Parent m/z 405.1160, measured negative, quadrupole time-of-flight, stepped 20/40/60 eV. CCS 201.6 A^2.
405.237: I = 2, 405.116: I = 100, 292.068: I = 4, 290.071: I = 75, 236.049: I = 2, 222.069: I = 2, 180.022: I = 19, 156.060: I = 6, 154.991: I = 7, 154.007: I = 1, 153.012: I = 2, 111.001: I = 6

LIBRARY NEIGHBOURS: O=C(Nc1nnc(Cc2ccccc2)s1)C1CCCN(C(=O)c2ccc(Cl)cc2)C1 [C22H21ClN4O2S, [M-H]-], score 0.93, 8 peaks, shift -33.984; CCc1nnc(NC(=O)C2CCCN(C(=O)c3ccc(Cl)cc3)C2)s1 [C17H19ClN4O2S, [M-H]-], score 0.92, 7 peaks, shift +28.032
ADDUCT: [M-H]-
FORMULA: C19H23ClN4O2S
FRAGMENTS: 180.022 C9H7ClNO-, 156.060 C6H10N3S-, 111.001 C6H4Cl-
GROUPS: amide, benzene ring, piperidine, aryl chloride
NAME: 1-(4-chlorobenzoyl)-N-[5-(2-methylpropyl)-1,3,4-thiadiazol-2-yl]piperidine-3-carboxamide
SMILES: CC(C)Cc1nnc(NC(=O)C2CCCN(C(=O)c3ccc(Cl)cc3)C2)s1
